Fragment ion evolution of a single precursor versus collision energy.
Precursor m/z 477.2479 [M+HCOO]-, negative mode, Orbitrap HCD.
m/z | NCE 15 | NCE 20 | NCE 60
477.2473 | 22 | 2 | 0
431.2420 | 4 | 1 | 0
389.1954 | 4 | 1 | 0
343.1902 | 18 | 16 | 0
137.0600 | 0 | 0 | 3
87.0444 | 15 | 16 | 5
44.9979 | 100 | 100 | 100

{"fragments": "343.1902 C21H27O4-; 44.9979 CHO2-", "formula": "C25H36O6", "class": "Hydroxysteroids", "smiles": "C1CC(OC(=O)CCC)(C(=O)CO)C2(C)CC(O)C3C(CCC4=CC(=O)CCC43C)C12", "name": "hydrocortisone butyrate"}
